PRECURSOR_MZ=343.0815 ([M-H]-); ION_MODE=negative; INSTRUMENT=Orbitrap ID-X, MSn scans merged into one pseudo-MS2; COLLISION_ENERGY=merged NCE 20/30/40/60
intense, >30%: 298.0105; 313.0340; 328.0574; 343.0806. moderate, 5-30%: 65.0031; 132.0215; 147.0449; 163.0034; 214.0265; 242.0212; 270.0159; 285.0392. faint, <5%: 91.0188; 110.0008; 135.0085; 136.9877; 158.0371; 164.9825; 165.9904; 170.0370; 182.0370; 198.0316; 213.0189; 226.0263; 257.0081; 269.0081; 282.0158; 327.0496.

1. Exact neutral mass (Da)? 344.0896
2. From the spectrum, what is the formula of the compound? C18H16O7
3. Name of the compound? Eupatilin
4. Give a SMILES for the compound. COc1ccc(-c2cc(=O)c3c(O)c(OC)c(O)cc3o2)cc1OC
5. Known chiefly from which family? Asteraceae
